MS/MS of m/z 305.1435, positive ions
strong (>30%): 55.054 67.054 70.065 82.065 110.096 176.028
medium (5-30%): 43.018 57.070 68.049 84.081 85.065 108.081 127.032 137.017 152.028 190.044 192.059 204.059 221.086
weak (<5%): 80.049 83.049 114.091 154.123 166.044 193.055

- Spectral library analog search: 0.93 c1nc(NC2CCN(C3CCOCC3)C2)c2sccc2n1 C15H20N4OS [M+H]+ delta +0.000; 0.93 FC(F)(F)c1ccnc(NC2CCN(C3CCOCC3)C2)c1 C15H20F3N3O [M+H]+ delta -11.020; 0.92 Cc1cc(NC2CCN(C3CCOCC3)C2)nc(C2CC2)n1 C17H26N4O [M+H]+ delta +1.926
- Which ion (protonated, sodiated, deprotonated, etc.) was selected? [M+H]+
- Possible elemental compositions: C11H23ClF2N2O3 (-1.0 ppm), C15H20N4OS (+1.5 ppm), C20H17FN2 (-4.4 ppm); 15 CHNOPSFCl formulas within 5 ppm
- Empirical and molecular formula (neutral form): C15H20N4OS
- Write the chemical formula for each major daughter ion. 82.065 C5H8N+, 70.065 C4H8N+, 67.054 C5H7+
- Informative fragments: 70.065 = pyrrolinium (proline/pyrrolidine immonium), 57.070 = butyl cation
- Proposed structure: c1cc2sc(NC3CCN(C4CCOCC4)C3)nc2cn1
- Which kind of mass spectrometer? Orbitrap ID-X
- Energy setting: NCE 60%
